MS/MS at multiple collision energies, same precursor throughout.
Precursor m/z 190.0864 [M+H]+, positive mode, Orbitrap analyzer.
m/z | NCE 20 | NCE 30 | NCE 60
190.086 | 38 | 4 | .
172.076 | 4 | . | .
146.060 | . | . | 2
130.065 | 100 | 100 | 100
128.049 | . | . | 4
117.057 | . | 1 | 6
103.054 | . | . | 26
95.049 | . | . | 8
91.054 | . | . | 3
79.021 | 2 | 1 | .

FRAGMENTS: 130.065 C9H8N+
FORMULA: C11H11NO2
SMILES: O=C(O)CCn1ccc2ccccc21
NAME: 3-(1H-indol-1-yl)propanoic acid
